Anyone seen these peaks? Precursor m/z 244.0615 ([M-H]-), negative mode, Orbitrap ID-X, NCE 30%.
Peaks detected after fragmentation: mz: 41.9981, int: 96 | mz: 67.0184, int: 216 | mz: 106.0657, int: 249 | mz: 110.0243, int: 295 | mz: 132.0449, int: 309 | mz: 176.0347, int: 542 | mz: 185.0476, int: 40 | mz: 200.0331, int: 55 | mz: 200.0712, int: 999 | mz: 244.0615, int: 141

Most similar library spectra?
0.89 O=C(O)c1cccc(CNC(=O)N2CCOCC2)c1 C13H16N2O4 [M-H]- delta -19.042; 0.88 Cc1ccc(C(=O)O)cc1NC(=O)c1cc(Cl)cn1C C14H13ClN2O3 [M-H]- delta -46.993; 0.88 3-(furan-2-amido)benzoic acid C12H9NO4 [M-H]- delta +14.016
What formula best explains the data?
C13H11NO4
Any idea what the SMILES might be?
Cc1ccc(C(=O)O)cc1NC(=O)c1ccco1
